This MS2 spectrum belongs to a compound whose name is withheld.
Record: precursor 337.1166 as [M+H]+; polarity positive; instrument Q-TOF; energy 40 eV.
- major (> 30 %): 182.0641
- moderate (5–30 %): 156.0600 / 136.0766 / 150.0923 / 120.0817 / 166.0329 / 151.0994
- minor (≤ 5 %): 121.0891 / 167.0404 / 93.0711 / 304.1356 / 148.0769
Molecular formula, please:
C15H20N4OS2
What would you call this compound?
4-methoxy-3,5-dimethyl-2-({[5-(pyrrolidin-1-yl)-1,3,4-thiadiazol-2-yl]sulfanyl}methyl)pyridine
What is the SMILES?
Cc1cnc(CSc2nnc(N3CCCC3)s2)c(C)c1OC
